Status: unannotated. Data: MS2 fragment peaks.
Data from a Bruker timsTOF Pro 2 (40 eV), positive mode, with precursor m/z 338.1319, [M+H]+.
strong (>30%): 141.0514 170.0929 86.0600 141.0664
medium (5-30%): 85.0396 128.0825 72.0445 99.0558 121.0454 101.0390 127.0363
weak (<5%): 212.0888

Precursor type [M+H]+; M(neutral) = 338.1319 - 1.0073 = 337.1246 Da.
Accurate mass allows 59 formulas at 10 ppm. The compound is C16H17F2N3O3 (+2.4 ppm, 9 rings plus double bonds).
The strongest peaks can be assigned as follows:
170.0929 C7H12N3O2+, loss of C9H6F2O
141.0664 C6H9N2O2+, loss of C10H9F2NO
141.0514 C8H7F2+, loss of C8H11N3O3
128.0825 C5H10N3O+, loss of C11H8F2O2
101.0390 C8H5+, loss of C8H13F2N3O3
99.0558 C4H7N2O+, loss of C12H11F2NO2
86.0600 C4H8NO+, loss of C12H10F2N2O2
85.0396 C3H5N2O+, loss of C13H13F2NO2
72.0445 C3H6NO+, loss of C13H12F2N2O2
Structural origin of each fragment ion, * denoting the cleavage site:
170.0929 *N1CCOC(c2nnc(C)o2)C1
141.0514 *CCc1cccc(F)c1F
99.0558 *C(*)c1nnc(C)o1
86.0600 *C1CN(*)CCO1
Solution: 3-(2,3-difluorophenyl)-1-[2-(5-methyl-1,3,4-oxadiazol-2-yl)morpholin-4-yl]propan-1-one (C16H17F2N3O3), SMILES Cc1nnc(C2CN(C(=O)CCc3cccc(F)c3F)CCO2)o1.
